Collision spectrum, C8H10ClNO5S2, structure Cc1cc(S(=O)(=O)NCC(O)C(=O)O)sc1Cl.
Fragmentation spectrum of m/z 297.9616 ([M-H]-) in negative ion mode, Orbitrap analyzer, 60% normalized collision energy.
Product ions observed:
- Tall (30-100%): 77.9649 [NO2S-]
- Medium (5-30%): 57.9751 [CNS-]; 110.0064; 130.9722 [C5H4ClS-]; 173.9682 [C5H4NO2S2-]; 209.9447 [C5H5ClNO2S2-]
- Short (0-5%): 108.9986
